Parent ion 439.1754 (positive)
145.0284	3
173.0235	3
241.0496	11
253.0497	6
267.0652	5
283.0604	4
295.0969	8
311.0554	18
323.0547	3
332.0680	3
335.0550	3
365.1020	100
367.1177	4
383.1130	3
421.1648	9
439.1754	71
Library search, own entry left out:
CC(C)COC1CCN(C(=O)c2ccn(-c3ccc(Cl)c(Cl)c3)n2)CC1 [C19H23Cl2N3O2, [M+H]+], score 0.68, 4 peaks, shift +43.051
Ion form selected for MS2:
[M+H]+
Possible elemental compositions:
C25H26O7 (+0.6 ppm), C13H26F4N6O4S (+2.0 ppm), C12H32Cl2N8O3S (-3.2 ppm), C14H19F5N10O (+4.1 ppm), C13H21F3N10O4 (-4.1 ppm); 108 CHNOPSFCl formulas within 5 ppm
Candidate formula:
C25H26O7
Precursor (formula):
C25H27O7+
Annotate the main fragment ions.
365.1020 C21H17O6+; 311.0554 C17H11O6+; 241.0496 C14H9O4+
Class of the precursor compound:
Flavonoids / Flavones
Which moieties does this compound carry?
phenol, alcohol, benzene ring, prenyl
Please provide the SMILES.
C=C(C)C(O)Cc1c(O)cc(O)c2c(=O)c(CC=C(C)C)c(-c3ccc(O)cc3O)oc12
Which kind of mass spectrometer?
Orbitrap ID-X
Energy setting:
NCE 20/30/60 merged
